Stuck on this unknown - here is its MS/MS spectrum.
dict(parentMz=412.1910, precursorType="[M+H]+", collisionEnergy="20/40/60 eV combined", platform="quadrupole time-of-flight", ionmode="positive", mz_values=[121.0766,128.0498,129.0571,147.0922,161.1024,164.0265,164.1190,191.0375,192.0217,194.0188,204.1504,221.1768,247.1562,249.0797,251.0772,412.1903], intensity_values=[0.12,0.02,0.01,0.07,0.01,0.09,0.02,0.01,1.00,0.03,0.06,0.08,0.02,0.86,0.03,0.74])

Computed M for [M+H]+: 412.1910 - 1.0073 = 411.1837
Accurate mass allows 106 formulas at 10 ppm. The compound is C22H26ClN5O (+2.8 ppm, 12 rings plus double bonds).
Proposed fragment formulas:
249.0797 C13H14ClN2O+, loss of C9H13N3
221.1768 C12H21N4+, loss of C10H6ClNO
204.1504 C12H18N3+, loss of C10H9ClN2O
192.0217 C10H7ClNO+, loss of C12H20N4
164.0265 C9H7ClN+, loss of C13H20N4O
147.0922 C9H11N2+, loss of C13H16ClN3O
121.0766 C7H9N2+, loss of C15H18ClN3O
Record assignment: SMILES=[nH]1c(C)c(C(=O)NC(C)CN2CCN(c3ccccn3)CC2)c2cc(Cl)ccc12; formula=C22H26ClN5O
